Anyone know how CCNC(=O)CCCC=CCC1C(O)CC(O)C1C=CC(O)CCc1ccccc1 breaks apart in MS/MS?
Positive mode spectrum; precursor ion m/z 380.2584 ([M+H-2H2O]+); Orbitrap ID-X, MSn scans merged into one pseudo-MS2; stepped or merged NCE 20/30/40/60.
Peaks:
+++ (30-100%): 44.0495 [C2H6N+], 100.1118 [C6H14N+]
++ (5-30%): 72.0807 [C4H10N+], 86.0963 [C5H12N+], 91.0542 [C7H7+], 117.0698 [C9H9+], 131.0854 [C10H11+], 135.0441 [C8H7O2+]
+ (0-5%): 46.0649 [C2H8N+], 65.0385 [C5H5+], 105.0698 [C8H9+], 115.0542 [C9H7+], 129.0699 [C10H9+], 143.0856 [C11H11+], 275.1792 [C21H23+], 317.1902 [C23H25O+]
